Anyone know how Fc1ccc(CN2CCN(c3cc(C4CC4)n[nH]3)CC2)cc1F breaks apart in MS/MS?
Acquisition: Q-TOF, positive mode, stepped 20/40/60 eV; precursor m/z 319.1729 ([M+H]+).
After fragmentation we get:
above 30% of base peak	150.1032,319.1733
5-30%	123.0798,124.0872,127.0359,136.0875,177.1141,192.1372
below 5%	80.0501,122.0740,149.0936,191.1295
CCS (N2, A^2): 173.6
